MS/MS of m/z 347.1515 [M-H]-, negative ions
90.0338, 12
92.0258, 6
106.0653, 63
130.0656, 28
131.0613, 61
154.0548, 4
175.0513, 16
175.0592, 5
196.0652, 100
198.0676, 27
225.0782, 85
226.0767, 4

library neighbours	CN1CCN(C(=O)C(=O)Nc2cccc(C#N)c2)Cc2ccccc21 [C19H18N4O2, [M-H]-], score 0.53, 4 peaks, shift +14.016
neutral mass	348.1586
formula	C20H20N4O2
smiles	O=C(Nc1cccc(C)c1C(=O)NCCc1ccccc1)c1cc[nH]n1
name	N-{3-methyl-2-[(2-phenylethyl)carbamoyl]phenyl}-1H-pyrazole-3-carboxamide
instrument	Bruker timsTOF Pro 2
collision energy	60 eV
ccs	207.9
